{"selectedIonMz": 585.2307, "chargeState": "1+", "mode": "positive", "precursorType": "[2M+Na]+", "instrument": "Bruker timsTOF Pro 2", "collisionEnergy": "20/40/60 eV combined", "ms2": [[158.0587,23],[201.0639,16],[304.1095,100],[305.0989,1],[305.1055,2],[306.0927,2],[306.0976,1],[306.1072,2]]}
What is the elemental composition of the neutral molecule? C13H19N3O2S
Functional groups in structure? urea; thioether; pyridine
Structure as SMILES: Cc1cc(C)c(CNC(=O)N2CCSCC2)c(=O)[nH]1
